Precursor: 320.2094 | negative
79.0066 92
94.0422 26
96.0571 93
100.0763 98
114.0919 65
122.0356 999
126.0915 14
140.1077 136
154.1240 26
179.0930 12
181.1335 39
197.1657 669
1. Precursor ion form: [M-H]-
2. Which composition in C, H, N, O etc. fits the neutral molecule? C16H27N5O2
3. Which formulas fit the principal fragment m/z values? 197.1657 C11H21N2O-, 140.1077 C8H14NO-, 122.0356 C5H4N3O-, 100.0763 C5H10NO-, 96.0571 C4H6N3-
4. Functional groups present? amide; piperazine
5. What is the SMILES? CC1CN(C(=O)C(C)(C)C)CC(C)N1C(=O)Cc1cnnn1C
6. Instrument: Bruker timsTOF Pro 2
7. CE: 40 eV
8. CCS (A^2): 185.8
